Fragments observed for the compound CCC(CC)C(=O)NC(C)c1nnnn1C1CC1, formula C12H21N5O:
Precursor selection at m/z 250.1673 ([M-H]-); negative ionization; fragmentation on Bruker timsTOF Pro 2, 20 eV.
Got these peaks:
81.046 [67]
140.107 [4] C8H14NO-
210.136 [50] C9H16N5O-
250.168 [100] C12H20N5O-
